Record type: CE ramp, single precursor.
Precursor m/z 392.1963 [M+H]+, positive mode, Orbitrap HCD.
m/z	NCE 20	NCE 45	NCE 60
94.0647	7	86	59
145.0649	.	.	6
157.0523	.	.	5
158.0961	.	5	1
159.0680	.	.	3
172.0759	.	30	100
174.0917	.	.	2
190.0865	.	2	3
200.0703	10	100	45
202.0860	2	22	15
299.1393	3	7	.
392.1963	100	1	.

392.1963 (C23H26N3O3+) is most intense at low collision energy but is overtaken by 172.0759 (C11H10NO+) at high collision energy.
- Which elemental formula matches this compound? C23H25N3O3
- Molecular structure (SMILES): COc1ccc2cc(C(=O)N3CCC(O)(Cc4ccncc4)CC3)c(C)nc2c1
